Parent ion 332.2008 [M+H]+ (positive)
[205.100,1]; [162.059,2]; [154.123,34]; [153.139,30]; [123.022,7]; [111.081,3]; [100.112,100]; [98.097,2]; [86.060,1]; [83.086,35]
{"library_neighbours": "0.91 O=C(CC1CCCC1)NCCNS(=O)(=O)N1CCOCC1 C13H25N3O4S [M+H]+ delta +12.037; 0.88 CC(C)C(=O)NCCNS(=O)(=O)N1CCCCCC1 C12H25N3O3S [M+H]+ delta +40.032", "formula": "C15H29N3O3S", "precursor_ion": "C15H30N3O3S+", "fragments": "154.123 C9H16NO+, 100.112 C6H14N+, 83.086 C6H11+", "smiles": "CC1CCCN(S(=O)(=O)NCCNC(=O)CC2CCCC2)C1", "name": "2-cyclopentyl-N-(2-{[(3-methylpiperidin-1-yl)sulfonyl]amino}ethyl)acetamide", "instrument": "Bruker timsTOF Pro 2", "collision_energy": "40 eV", "ccs": "176.7"}
